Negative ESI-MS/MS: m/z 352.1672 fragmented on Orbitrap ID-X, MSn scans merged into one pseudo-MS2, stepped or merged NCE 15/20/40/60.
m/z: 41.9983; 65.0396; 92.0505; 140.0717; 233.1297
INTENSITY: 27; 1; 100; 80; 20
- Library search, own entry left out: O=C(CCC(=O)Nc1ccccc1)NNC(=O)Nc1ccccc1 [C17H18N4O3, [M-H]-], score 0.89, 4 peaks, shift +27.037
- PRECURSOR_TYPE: [M-H]-
- What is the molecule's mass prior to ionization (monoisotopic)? 353.1739
- Suggest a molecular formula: C20H23N3O3
- Precursor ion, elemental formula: C20H22N3O3-
- MS2 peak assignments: 140.0717 C7H10NO2-, 92.0505 C6H6N-, 41.9983 CNO-
- Sum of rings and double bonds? 11
- Structural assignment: O=C(Nc1ccccc1)NC1CCCC(OC(=O)Nc2ccccc2)C1
